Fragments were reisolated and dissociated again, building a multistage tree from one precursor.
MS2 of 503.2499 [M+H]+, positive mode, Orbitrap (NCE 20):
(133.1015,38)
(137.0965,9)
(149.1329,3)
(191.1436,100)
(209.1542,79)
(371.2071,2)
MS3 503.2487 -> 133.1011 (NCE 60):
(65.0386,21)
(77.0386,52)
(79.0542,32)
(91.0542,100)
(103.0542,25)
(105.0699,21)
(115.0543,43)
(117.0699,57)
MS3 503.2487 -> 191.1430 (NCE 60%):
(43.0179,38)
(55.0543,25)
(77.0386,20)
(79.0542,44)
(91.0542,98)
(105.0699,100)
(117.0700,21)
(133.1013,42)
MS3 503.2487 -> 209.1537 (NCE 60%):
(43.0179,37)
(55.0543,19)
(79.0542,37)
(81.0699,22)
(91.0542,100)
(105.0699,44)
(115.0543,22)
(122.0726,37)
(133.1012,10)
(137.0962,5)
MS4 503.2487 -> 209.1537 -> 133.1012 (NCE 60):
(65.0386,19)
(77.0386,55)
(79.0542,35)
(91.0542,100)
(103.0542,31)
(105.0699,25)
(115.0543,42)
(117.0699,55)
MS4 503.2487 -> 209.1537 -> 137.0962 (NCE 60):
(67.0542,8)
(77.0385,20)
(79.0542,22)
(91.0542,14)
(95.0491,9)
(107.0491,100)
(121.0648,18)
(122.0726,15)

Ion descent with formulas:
C24H39O11+ -(C14H26O11)-> C10H13+
C24H39O11+ -(C11H20O10)-> C13H19O+
C24H39O11+ -(C11H18O9)-> C13H21O2+ -(C3H8O2)-> C10H13+
C24H39O11+ -(C11H18O9)-> C13H21O2+ -(C4H8O)-> C9H13O+
MolecularFormula: C24H38O11. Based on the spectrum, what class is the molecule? Fatty acyl glycosides. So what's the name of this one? Eriojaposide A. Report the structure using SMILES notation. CC1=CC(=O)CC(C)(C)C1C=CC(C)OC1OC(COC2OCC(O)C(O)C2O)C(O)C(O)C1O. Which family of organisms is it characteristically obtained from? Rosaceae.
